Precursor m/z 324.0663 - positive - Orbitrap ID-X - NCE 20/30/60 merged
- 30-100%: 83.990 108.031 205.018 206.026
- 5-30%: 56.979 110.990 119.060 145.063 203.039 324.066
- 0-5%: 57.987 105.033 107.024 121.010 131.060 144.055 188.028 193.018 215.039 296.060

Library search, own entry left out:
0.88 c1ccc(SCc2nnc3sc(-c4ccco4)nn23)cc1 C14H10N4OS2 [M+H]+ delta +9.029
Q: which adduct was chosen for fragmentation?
[M+H]+
Formula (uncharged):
C14H9N7OS
Major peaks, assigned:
206.026 C8H6N4OS+; 205.018 C8H5N4OS+; 193.018 C7H5N4OS+
Q: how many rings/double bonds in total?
14
What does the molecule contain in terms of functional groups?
benzene ring, furan
SMILES:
c1coc(-c2nn3c(Cn4nnc5ccccc54)nnc3s2)c1
